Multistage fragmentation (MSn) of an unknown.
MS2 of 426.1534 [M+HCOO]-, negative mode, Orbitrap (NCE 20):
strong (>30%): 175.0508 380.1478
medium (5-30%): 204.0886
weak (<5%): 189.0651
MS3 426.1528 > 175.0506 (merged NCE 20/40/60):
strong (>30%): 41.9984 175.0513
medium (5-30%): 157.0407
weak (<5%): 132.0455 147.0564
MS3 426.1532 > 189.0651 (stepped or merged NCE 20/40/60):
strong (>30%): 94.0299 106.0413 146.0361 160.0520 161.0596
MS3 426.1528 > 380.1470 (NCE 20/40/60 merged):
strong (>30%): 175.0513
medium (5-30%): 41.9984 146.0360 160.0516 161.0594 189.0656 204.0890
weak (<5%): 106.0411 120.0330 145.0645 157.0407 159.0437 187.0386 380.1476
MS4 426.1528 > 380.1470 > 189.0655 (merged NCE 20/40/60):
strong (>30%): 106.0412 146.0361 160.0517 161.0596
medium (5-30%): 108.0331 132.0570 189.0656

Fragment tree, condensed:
C19H20N7O5- -(C10H13N5O3)-> C9H7N2O2-
C19H20N7O5- -(C11H13N2O4)-> C8H7N5O-
C19H20N7O5- -(CH2O2)-> C18H18N7O3- -(C10H11N2O2)-> C8H7N5O-
Which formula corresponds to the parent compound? C18H19N7O3. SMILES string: c1(CNC(=O)Nc2ccc(OC)c(-n3nnnc3C)c2)cccc(C(N)=O)c1.
